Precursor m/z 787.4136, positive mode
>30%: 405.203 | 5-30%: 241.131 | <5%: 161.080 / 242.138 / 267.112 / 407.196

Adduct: [2M+Na]+
Formula: C20H26N6O2
Fragments: 241.131 C13H18N2NaO+
Groups: amide, urea, benzene ring
Smiles: c1(C(=O)N2CCCCCC2)ccc(NC(=O)NC2CCCn3ncnc32)cc1
Name: 1-[4-(azepane-1-carbonyl)phenyl]-3-{5H,6H,7H,8H-[1,2,4]triazolo[1,5-a]pyridin-8-yl}urea
Instrument: Bruker timsTOF Pro 2
Collision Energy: 60 eV
Ccs: 271.8
